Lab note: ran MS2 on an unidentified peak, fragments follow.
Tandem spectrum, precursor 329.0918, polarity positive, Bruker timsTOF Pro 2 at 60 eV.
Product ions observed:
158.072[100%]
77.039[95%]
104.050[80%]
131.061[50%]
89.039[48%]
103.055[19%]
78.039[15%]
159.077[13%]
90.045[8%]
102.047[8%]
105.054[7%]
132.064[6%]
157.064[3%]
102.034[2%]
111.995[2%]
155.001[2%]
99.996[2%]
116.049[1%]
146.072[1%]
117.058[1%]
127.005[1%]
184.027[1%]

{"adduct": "[M+H]+", "fragments": "158.072 C9H8N3+, 104.050 C7H6N+, 77.039 C6H5+", "diagnostic_ions": "77.039 = phenyl", "formula": "C15H13ClN6O", "groups": "amide; aniline nitrogen; benzene ring; pyridine; aryl chloride", "smiles": "c1c(C(N)=O)cnc(NCc2cccc(-n3cncn3)c2)c1Cl", "name": "5-chloro-6-({[3-(1H-1,2,4-triazol-1-yl)phenyl]methyl}amino)pyridine-3-carboxamide"}
